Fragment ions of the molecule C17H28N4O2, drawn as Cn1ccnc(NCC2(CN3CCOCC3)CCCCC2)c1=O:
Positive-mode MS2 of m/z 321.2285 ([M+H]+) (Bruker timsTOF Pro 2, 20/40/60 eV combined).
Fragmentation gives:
s [over 30%]:
138.0665 [C6H8N3O+] 234.1606 [C13H20N3O+] 321.2290 [C17H29N4O2+]
m [5 to 30%]:
100.0763 [C5H10NO+] 111.0557 [C5H7N2O+] 126.0667 [C5H8N3O+] 196.1699 [C12H22NO+]
w [up to 5%]:
109.1018 [C8H13+]
CCS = 175.3
